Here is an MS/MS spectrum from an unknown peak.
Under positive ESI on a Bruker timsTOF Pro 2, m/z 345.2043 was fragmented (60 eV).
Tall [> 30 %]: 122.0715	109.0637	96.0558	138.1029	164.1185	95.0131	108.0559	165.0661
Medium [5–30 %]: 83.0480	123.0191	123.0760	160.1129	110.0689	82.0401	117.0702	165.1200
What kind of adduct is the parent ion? [M+H]+. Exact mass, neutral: 344.1961. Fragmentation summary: 138.1029 C7H12N3+, 122.0715 C6H8N3+, 96.0558 C4H6N3+. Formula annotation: C17H24N6O2. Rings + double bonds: 9. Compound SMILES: CCCn1nc(C(=O)NC(C)c2nnc3n2CCCCC3)ccc1=O.
